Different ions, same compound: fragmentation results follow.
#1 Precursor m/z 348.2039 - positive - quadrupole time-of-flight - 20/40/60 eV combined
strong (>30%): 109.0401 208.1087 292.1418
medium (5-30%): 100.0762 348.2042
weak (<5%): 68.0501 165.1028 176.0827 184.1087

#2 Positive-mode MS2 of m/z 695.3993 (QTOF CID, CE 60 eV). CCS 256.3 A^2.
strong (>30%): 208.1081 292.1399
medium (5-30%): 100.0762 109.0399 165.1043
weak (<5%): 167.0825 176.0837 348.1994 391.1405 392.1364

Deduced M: 347.1966 from 348.2039 as [M+H]+; 347.1960 from 695.3993 as [2M+H]+.
1. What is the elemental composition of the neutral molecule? C17H25N5O3
2. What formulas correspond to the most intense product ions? from the [2M+H]+ precursor, 292.1399 C13H18N5O3+; 208.1081 C10H14N3O2+; 109.0399 C5H5N2O+; 100.0762 C5H10NO+
3. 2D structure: COC1CC(c2nc(C)no2)N(C(=O)c2cc(C)n(C(C)(C)C)n2)C1
